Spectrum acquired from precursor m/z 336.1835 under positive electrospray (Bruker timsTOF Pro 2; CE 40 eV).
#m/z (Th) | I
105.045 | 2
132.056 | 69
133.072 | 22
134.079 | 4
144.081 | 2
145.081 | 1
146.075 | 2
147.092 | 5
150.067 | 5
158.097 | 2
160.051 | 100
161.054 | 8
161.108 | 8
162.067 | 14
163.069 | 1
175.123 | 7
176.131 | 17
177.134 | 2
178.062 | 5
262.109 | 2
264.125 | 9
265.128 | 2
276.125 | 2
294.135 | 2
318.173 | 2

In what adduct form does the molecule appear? [M+H-H2O]+. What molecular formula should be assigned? C19H23N5O2. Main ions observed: 264.125 C15H14N5+; 176.131 C11H16N2+; 162.067 C8H8N3O+; 160.051 C8H6N3O+; 132.056 C7H6N3+. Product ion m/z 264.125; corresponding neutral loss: C4H8O. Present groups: methoxy; aniline nitrogen; urea; benzene ring; piperazine; pyrimidine. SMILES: COc1ccccc1N1CCN(C(=O)Nc2cnc(C3CC3)nc2)CC1.
